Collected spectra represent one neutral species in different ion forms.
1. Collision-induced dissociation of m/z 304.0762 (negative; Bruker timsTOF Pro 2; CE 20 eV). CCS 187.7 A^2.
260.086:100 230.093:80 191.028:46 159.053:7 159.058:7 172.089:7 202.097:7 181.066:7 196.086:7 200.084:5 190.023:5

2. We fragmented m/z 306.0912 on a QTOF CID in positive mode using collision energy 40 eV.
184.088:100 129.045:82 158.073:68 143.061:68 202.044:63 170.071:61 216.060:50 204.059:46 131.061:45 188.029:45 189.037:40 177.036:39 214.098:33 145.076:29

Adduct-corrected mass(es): 305.0835 from 304.0762 as [M-H]-, 305.0839 from 306.0912 as [M+H]+.
1. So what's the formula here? C14H15N3O3S
2. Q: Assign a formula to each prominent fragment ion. from the [M-H]- precursor, 260.086 C13H14N3OS-, 202.097 C11H12N3O-, 200.084 C11H10N3O-, 191.028 C9H7N2OS-, 172.089 C10H10N3-
3. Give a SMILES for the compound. O=C(O)CSc1nc2ccccc2nc1N1CCOCC1
